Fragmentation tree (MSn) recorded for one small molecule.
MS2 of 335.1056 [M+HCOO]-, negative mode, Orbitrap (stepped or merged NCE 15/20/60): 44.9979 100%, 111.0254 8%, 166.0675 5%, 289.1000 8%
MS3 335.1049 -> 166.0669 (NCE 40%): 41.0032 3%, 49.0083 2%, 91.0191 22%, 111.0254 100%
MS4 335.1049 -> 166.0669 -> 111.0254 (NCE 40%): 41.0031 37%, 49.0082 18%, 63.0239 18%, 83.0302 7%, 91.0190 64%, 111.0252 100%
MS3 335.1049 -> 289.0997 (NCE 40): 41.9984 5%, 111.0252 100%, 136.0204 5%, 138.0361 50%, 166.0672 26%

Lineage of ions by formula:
C16H16FN2O5- -(C7H7NO4)-> C9H9FNO- -(C3H5N)-> C6H4FO-
C16H16FN2O5- -(CH2O2)-> C15H14FN2O3-
Formula: C15H15FN2O3
Name: 1-(6-fluoro-3,4-dihydro-2H-1-benzopyran-4-yl)-3-[(furan-3-yl)methyl]urea
Smiles: O=C(NCc1ccoc1)NC1CCOc2ccc(F)cc21
